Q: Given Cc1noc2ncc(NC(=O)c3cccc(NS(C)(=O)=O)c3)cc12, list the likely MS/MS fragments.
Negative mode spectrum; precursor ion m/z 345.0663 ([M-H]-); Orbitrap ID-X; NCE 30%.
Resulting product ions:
134.0218 70
160.0145 15 C7H2N3O2-
238.0615 13 C13H8N3O2-
239.0688 10 C13H9N3O2-
251.0572 14 C13H7N4O2-
266.0800 91 C14H10N4O2-
267.0881 58 C14H11N4O2-
304.0392 10
330.0422 87 C14H10N4O4S-
345.0656 100 C15H13N4O4S-
